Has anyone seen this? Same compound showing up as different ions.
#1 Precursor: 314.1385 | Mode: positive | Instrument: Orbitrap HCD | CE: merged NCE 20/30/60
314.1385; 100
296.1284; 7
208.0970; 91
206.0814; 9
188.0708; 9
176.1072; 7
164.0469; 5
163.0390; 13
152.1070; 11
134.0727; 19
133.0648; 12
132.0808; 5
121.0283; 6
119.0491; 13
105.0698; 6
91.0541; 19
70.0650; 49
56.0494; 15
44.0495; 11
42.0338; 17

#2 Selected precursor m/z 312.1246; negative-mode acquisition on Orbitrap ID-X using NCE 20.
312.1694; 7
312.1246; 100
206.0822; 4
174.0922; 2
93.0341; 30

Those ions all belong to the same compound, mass 313.1312 from 314.1385 as [M+H]+, 313.1319 from 312.1246 as [M-H]-.
1. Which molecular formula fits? C18H19NO4
2. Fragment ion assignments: from the [M-H]- precursor, 206.0822 C11H12NO3-, 93.0341 C6H5O-
3. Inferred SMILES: O=C(O)c1cccc(OCCN2CCOc3ccccc3C2)c1
